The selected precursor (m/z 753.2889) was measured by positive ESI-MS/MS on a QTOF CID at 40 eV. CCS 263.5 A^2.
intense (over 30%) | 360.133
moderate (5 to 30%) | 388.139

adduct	[2M+Na]+
formula	C19H19N5O3
smiles	COc1ccc2c(c1)N(C(=O)C(C)n1nnc(-c3ccccc3)n1)CCO2
